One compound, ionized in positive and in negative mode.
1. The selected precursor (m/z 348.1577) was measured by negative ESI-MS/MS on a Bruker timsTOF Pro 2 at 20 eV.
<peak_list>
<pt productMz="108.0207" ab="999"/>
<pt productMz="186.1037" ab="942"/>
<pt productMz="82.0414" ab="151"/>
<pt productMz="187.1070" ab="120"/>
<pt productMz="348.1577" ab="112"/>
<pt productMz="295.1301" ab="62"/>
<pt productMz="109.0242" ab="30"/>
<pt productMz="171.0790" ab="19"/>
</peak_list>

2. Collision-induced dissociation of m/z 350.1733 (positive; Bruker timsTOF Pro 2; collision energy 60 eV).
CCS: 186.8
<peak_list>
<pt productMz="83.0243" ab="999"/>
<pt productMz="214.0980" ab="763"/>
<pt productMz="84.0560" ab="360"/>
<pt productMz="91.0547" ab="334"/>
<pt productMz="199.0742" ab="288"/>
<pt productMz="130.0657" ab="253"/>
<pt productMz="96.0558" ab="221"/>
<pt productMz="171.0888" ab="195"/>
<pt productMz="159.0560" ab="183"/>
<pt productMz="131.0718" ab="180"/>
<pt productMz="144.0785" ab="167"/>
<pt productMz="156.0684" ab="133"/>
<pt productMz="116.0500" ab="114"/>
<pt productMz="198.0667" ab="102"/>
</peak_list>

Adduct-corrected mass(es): 349.1650 from 348.1577 as [M-H]-; 349.1660 from 350.1733 as [M+H]+.
Molecular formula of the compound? C18H19N7O
Fragmentation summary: from the [M+H]+ precursor, 214.0980 C12H12N3O+, 199.0742 C9H7N6+, 96.0558 C4H6N3+, 91.0547 C7H7+, 84.0560 C3H6N3+
Putative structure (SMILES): N#CCCn1ccc(NC(=O)Nc2cc(-c3ccccc3C)nn2C)n1
